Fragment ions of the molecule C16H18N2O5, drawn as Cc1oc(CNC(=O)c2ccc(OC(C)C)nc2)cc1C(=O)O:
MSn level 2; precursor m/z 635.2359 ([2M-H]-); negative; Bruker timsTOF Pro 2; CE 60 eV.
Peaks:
(179.0816) 112
(186.0785) 125
(188.0705) 74
(201.0311) 999
(213.0665) 266
(215.0469) 208
(217.0991) 173
(231.0786) 629
(273.1253) 228
